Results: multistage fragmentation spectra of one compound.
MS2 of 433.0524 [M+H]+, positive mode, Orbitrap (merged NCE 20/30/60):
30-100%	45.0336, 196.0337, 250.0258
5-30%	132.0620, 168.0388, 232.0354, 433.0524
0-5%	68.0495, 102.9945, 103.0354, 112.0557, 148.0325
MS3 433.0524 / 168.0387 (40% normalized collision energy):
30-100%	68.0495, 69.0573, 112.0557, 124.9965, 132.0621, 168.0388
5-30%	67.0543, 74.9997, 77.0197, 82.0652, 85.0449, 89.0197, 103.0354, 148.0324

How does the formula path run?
C14H15ClF5N4O2S+, minus C8H6F3N3O2S gives C6H9ClF2N+
Predicted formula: C14H14ClF5N4O2S. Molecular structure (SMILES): COCc1nn2c(CN3CC(CC(F)(F)Cl)CC3=O)c(C(F)(F)F)nc2s1. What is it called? Padsevonil.
